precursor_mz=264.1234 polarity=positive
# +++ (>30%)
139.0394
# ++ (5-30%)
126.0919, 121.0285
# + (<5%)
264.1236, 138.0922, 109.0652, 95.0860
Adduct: [M+H]+
Formula: C14H17NO4
Fragments: 139.0394 C7H7O3+, 138.0922 C8H12NO+, 126.0919 C7H12NO+, 121.0285 C7H5O2+
Rdbe: 7
Smiles: Cc1oc(CNC(=O)CC2C=CCC2)cc1C(=O)O
Instrument: Bruker timsTOF Pro 2
Collision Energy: 20 eV
Ccs: 165.3
